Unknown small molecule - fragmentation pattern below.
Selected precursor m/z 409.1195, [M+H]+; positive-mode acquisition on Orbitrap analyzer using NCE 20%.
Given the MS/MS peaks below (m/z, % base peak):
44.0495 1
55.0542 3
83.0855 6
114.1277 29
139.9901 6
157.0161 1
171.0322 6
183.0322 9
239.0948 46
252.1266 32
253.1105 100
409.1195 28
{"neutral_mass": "408.1120", "precursor_ion": "C19H23Cl2N4O2+", "fragments": "253.1105 C13H18ClN2O+, 252.1266 C13H19ClN3+, 239.0948 C12H16ClN2O+, 183.0322 C8H8ClN2O+, 114.1277 C7H16N+", "formula": "C19H22Cl2N4O2", "rdbe": "10", "groups": "amide; pyridine; aryl chloride", "smiles": "CC(C)CC(CN(C)C(=O)c1ccncc1Cl)NC(=O)c1ccncc1Cl"}
